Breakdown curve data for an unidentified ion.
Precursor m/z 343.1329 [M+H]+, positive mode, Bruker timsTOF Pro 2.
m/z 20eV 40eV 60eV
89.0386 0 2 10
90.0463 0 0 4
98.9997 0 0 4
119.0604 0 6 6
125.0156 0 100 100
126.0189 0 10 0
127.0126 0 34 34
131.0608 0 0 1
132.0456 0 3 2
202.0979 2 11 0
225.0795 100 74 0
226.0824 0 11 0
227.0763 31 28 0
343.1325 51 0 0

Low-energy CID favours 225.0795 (C11H14ClN2O+), whereas high-energy CID favours 125.0156 (C7H6Cl+).
1. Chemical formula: C18H19ClN4O
2. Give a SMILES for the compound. O=C(NCCCn1cnc2ccccc21)NCc1ccccc1Cl
